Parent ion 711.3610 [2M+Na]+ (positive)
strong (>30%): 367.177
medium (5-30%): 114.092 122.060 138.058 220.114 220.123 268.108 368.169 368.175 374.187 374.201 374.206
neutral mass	344.1848
formula	C18H24N4O3
fragments	268.108 C15H14N3O2+
smiles	Cc1cccc(NC(=O)CN(C)C(=O)c2cc(CN(C)C)on2)c1C
name	2-(1-{5-[(dimethylamino)methyl]-1,2-oxazol-3-yl}-N-methylformamido)-N-(2,3-dimethylphenyl)acetamide
instrument	Bruker timsTOF Pro 2
collision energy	60 eV
ccs	270.4
